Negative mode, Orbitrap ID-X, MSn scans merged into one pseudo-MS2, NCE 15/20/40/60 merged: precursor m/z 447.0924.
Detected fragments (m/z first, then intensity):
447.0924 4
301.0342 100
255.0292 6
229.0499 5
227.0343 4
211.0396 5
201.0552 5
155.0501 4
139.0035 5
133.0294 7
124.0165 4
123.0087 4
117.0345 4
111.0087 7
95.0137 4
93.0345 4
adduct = [M-H]-
candidate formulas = C11H26ClN8O3PS2 (+0.3 ppm), C15H13FN10O6 (-1.5 ppm), C21H20O11 (-2.0 ppm), C18H20F4N4OS2 (-4.0 ppm); 177 CHNOPSFCl formulas within 5 ppm
formula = C21H20O11
np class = Shikimates and Phenylpropanoids > Flavonoids > Flavonols
name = Rhodionin
smiles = CC1OC(Oc2cc(O)c3c(=O)c(O)c(-c4ccc(O)cc4)oc3c2O)C(O)C(O)C1O
